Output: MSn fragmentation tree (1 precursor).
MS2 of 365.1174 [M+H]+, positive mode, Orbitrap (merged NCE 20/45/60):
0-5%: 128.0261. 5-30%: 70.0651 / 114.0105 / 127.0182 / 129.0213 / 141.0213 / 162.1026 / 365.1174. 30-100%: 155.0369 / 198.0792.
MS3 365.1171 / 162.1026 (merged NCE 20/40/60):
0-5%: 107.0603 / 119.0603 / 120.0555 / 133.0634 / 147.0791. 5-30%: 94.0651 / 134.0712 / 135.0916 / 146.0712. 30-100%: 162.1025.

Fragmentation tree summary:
C17H19ClFN4O2+, minus C8H7ClFNO2 gives C9H12N3+
Which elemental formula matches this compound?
C17H18ClFN4O2
Give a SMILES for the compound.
COc1ccc(NC(=O)N2CCN(c3ccncc3Cl)CC2)cc1F
